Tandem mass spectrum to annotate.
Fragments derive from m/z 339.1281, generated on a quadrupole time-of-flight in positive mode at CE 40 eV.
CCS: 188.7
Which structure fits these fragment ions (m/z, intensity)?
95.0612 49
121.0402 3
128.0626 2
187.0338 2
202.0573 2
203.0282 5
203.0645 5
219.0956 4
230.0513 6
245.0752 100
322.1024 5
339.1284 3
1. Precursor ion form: [M+H]+
2. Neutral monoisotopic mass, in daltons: 338.1201
3. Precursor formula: C18H19N4OS+
4. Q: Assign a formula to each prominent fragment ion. 322.1024 C18H16N3OS+; 245.0752 C13H13N2OS+; 230.0513 C12H10N2OS+; 203.0645 C11H11N2S+; 95.0612 C5H7N2+
5. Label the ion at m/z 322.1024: C18H16N3OS+
6. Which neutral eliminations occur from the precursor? H3N (ammonia) to 322.1024
7. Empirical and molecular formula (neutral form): C18H18N4OS
8. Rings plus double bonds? 12
9. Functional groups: amide; benzene ring; thiazole
10. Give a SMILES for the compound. Cc1nnccc1C(=O)Nc1nc(-c2ccccc2)c(C(C)C)s1
